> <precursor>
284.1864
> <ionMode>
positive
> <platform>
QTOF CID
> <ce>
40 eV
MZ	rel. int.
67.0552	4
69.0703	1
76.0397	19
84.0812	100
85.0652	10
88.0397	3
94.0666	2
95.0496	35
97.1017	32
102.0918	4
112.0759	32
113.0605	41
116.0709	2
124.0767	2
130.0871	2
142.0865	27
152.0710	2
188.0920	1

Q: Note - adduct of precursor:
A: [M+H]+
Q: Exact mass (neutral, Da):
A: 283.1784
Q: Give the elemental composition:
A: C15H25NO4
Q: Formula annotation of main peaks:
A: 142.0865 C7H12NO2+; 113.0605 C6H9O2+; 112.0759 C6H10NO+; 97.1017 C7H13+; 95.0496 C6H7O+; 85.0652 C5H9O+; 84.0812 C5H10N+; 76.0397 C2H6NO2+
Q: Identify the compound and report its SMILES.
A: CC1CCC(OCC(=O)NC(C)(C(=O)O)C2CC2)CC1
Q: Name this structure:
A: 2-cyclopropyl-2-{2-[(4-methylcyclohexyl)oxy]acetamido}propanoic acid
